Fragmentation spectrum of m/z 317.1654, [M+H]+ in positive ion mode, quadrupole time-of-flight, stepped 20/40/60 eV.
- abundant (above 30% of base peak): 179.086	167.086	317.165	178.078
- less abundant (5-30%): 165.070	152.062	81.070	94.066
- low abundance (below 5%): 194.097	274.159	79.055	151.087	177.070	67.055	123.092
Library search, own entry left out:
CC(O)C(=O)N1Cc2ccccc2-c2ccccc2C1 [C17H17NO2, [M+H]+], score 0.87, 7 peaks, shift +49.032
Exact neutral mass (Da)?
316.1576
Determine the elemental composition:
C21H20N2O
Give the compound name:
1-{9-azatricyclo[9.4.0.0,2,7]pentadeca-1(15),2,4,6,11,13-hexaene-9-carbonyl}cyclopentane-1-carbonitrile
Annotated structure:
N#CC1(C(=O)N2Cc3ccccc3-c3ccccc3C2)CCCC1
